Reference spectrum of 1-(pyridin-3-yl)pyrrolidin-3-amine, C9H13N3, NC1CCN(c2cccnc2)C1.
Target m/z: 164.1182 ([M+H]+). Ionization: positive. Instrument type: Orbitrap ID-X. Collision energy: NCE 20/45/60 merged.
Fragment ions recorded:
56.0493,0.03
68.0492,0.02
78.0336,0.10
79.0414,0.03
80.0492,0.07
94.0649,0.05
105.0445,0.05
107.0602,0.20
119.0602,0.12
121.0759,0.08
130.0650,0.03
132.0681,0.04
136.0869,0.02
147.0916,0.17
164.1183,1.00
